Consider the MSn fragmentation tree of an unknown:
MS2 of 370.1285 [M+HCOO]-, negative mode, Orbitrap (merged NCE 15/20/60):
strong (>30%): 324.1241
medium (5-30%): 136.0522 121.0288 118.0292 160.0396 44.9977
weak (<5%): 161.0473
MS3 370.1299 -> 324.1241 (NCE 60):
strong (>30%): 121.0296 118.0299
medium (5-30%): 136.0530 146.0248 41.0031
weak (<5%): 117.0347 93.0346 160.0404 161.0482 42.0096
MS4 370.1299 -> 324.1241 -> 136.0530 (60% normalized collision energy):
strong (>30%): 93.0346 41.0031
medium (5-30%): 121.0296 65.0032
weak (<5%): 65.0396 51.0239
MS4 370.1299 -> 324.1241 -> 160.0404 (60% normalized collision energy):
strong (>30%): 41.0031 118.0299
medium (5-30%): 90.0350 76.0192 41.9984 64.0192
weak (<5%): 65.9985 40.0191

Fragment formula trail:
C20H20NO6- -(CH2O2)-> C19H18NO4- -(C11H10NO2)-> C8H8O2-
C20H20NO6- -(CH2O2)-> C19H18NO4- -(C10H12O2)-> C9H6NO2-
Formula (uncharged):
C19H19NO4
Translate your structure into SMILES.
COc1ccc(CCNc2cc(=O)oc3ccccc23)cc1OC
Title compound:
4-{[2-(3,4-dimethoxyphenyl)ethyl]amino}-2H-chromen-2-one
